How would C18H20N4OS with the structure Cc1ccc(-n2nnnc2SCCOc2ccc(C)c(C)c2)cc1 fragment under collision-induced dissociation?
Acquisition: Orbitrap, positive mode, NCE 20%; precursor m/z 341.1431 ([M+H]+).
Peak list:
131.060 21
149.096 22 C10H13O+
153.037 100
163.032 53
165.048 20
181.068 60 C10H13OS+
191.064 48
341.143 36 C18H21N4OS+
